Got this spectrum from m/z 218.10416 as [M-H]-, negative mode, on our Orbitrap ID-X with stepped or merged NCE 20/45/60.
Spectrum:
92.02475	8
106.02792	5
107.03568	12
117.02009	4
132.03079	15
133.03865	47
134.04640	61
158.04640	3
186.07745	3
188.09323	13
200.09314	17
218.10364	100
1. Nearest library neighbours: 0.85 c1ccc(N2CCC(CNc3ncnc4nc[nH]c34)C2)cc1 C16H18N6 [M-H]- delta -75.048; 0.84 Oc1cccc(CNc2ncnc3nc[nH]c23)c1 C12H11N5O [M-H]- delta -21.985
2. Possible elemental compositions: C10H21NS2 (-0.5 ppm), C10H13N5O (-2.6 ppm), C5H13F4N5 (+3.3 ppm), C9H17NO5 (+3.5 ppm)
3. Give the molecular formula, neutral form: C10H13N5O
4. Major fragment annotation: 200.09314 C10H10N5-; 188.09323 C9H10N5-; 134.04640 C5H4N5-; 133.03865 C5H3N5-; 132.03079 C5H2N5-
5. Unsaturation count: 7
6. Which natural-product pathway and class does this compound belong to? Alkaloids; Pseudoalkaloids; Purine alkaloids
7. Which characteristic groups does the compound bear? alcohol; imidazole; pyrimidine
8. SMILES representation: CC(=CCNc1ncnc2nc[nH]c12)CO
9. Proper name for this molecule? trans-Zeatin
10. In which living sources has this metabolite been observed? Zea mays, Solanum lycopersicum, Arabidopsis thaliana, Agrobacterium tumefaciens, among others
